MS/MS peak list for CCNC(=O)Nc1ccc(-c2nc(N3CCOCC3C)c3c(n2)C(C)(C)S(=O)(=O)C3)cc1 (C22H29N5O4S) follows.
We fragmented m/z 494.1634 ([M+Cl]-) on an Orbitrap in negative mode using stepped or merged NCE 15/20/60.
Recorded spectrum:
m/z 75.0083=0.20, 323.1866=0.36 <C19H23N4O->, 458.1849=0.40 <C22H28N5O4S->, 494.1623=1.00
